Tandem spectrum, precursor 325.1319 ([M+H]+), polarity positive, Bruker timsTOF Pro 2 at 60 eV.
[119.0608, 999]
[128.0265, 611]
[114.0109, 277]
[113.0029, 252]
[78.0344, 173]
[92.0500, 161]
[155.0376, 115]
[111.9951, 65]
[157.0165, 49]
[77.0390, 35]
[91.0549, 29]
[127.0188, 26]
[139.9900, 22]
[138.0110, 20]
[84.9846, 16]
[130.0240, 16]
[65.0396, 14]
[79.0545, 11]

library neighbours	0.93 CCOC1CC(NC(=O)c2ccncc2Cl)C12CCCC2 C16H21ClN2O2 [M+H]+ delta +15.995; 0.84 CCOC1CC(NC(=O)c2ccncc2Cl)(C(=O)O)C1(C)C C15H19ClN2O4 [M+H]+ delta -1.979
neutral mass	324.1241
candidate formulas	C16H21ClN2O3 (+1.7 ppm), C12H19F3N4OS (+4.5 ppm), C10H16N10OS (+5.2 ppm), C15H18F2N4S (+8.0 ppm); 49 CHNOPSFCl formulas within 10 ppm
formula	C16H21ClN2O3
precursor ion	C16H22ClN2O3+
fragments	155.0376 C7H8ClN2+; 119.0608 C7H7N2+; 114.0109 C5H5ClN+; 92.0500 C6H6N+; 78.0344 C5H4N+
smiles	CCOC1CC(NC(=O)c2ccncc2Cl)C12CCOCC2
